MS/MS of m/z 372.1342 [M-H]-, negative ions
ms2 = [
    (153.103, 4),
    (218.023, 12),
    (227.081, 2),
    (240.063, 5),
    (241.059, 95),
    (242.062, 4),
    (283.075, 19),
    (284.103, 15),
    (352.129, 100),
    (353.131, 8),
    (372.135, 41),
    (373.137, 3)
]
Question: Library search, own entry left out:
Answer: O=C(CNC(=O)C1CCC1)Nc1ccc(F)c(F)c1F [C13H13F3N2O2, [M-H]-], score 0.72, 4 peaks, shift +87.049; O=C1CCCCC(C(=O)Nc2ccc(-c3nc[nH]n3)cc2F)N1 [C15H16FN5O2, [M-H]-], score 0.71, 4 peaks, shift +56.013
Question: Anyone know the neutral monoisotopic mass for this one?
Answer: 373.1413
Question: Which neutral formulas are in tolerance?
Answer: C17H19F4N3O2 (+0.4 ppm), C14H23N5O5S (-1.4 ppm), C22H22ClF2N (+1.6 ppm), C12H20ClF4N7 (+2.7 ppm), C16H24ClF4NO2 (-4.5 ppm); 86 CHNOPSFCl formulas within 10 ppm
Question: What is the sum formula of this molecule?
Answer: C17H19F4N3O2
Question: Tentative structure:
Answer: O=C(CNc1cc(C(F)(F)F)ccc1F)N1CCN(C(=O)C2CC2)CC1
Question: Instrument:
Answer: Bruker timsTOF Pro 2
Question: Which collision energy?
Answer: 20 eV
Question: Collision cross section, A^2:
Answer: 185.6
